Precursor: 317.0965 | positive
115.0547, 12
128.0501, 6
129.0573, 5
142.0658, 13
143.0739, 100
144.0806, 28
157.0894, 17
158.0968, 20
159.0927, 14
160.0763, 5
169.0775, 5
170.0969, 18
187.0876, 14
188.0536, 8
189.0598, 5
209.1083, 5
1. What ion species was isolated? [M+H]+
2. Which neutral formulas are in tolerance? C16H16N2O3S (+3.4 ppm), C19H12F4 (+5.4 ppm), C17H9FN6 (+6.2 ppm), C21H16OS (-9.4 ppm); 65 CHNOPSFCl formulas within 10 ppm
3. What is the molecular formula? C16H16N2O3S
4. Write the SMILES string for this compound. Cc1cc(C(=O)NC2(C(=O)O)CCSC2)c2ccccc2n1
5. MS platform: Bruker timsTOF Pro 2
6. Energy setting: 60 eV
7. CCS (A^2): 176.1
